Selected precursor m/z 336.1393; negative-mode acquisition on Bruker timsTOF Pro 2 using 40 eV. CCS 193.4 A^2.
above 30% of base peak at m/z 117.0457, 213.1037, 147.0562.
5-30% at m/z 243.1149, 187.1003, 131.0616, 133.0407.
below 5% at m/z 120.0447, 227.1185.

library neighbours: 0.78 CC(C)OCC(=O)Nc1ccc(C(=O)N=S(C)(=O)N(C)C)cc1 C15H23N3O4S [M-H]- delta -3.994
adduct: [M-H]-
candidate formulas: C16H23N3O3S (+1.7 ppm), C10H24N7O2PS (+4.7 ppm), C9H20FN9O2S (+6.2 ppm), C16H23F4NS (-6.4 ppm), C16H26ClF2NS (+6.9 ppm); 47 CHNOPSFCl formulas within 10 ppm
formula: C16H23N3O3S
fragments: 187.1003 C12H13NO-, 120.0447 C7H6NO-
groups: amide, benzene ring
smiles: CN(C)S(C)(=O)=NC(=O)c1ccc(NC(=O)C2CC2(C)C)cc1
